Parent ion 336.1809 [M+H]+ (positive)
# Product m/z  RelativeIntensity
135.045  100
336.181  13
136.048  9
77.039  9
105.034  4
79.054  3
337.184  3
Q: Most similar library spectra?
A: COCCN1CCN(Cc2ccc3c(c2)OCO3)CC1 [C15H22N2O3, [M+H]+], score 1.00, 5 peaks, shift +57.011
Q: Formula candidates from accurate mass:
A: C18H25NO5 (+1.0 ppm), C12H26N5O4P (+4.1 ppm), C9H24F3N7OS (+6.3 ppm), C18H26ClN3O (-8.4 ppm); 29 CHNOPSFCl formulas within 10 ppm
Q: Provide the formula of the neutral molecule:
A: C18H25NO5
Q: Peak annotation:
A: 135.045 C8H7O2+; 105.034 C7H5O+; 79.054 C6H7+; 77.039 C6H5+
Q: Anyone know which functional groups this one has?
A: alcohol; tertiary amine; benzene ring; morpholine
Q: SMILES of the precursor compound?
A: OC(COCc1ccc2c(c1)OCO2)CN1CCOCC12CCC2
Q: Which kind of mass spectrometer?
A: Bruker timsTOF Pro 2
Q: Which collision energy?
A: stepped 20/40/60 eV
Q: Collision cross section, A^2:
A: 173.4
